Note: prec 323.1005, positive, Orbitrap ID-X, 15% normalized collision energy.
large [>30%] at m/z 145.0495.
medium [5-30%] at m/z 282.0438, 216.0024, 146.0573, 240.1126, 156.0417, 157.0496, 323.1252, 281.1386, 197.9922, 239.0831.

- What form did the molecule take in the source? [M+Na]+
- Computed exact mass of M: 300.1110
- What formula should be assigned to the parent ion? C16H16N2NaO4+
- Major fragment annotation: 156.0417 C8H7NNaO+, 146.0573 C7H9NNaO+
- Suggest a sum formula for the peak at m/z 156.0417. C8H7NNaO+
- Which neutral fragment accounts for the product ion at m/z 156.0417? C8H9NO3
- Determine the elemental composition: C16H16N2O4
- IHD? 10
- functional_groups: methoxy; benzene ring
- Which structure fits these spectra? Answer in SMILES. COc1ccc(C=NOC(=O)Nc2ccccc2OC)cc1
